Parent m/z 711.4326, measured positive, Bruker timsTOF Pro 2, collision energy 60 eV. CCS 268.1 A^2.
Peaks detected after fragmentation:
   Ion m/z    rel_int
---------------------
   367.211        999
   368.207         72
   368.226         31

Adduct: [2M+Na]+
Formula: C19H28N4O2
